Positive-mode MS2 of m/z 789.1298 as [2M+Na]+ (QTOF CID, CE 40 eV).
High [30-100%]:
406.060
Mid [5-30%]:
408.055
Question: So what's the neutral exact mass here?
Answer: 383.0707
Question: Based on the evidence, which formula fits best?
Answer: C16H18ClN3O4S
